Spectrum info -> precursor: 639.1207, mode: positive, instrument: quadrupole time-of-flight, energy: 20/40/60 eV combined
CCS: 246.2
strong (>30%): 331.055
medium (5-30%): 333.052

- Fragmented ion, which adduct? [2M+Na]+
- What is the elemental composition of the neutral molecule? C14H16N2O2S2
- Fragment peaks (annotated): 331.055 C14H16N2NaO2S2+
- Degrees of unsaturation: 8
